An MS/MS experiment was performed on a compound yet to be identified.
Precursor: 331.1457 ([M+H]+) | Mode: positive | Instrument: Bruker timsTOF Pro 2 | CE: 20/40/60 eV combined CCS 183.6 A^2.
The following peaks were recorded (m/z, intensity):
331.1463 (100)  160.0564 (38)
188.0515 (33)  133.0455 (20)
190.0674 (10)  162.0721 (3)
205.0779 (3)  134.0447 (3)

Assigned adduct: [M+H]+. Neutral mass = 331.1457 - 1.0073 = 330.1384 Da.
Mass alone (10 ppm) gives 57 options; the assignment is C18H19FN2O3, error +1.4 ppm, RDBE 10.
Product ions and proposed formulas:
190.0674 C11H9FNO+, loss of C7H11NO2
188.0515 C11H7FNO+, loss of C7H13NO2
162.0721 C10H9FN+, loss of C8H11NO3
160.0564 C10H7FN+, loss of C8H13NO3
Which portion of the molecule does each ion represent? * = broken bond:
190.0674 *C(=O)c1cc2ccc(F)cc2nc1C
188.0515 *C(=O)c1cc2ccc(F)cc2nc1C
162.0721 *c1cc2ccc(F)cc2nc1C
160.0564 *c1cc2ccc(F)cc2nc1C
Hence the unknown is C1CC(C(=O)O)CCC1NC(=O)c1cc2ccc(F)cc2nc1C, corresponding to C18H19FN2O3.
